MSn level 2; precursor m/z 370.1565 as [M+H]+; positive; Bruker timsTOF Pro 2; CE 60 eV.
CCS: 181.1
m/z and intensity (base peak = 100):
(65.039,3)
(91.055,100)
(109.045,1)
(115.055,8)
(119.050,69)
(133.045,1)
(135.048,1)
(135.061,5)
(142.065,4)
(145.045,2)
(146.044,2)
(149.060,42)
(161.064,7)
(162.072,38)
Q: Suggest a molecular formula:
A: C20H20FN3O3
Q: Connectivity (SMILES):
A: CC(NC(=O)NCCc1c[nH]c2ccc(F)cc12)c1ccc2c(c1)OCO2
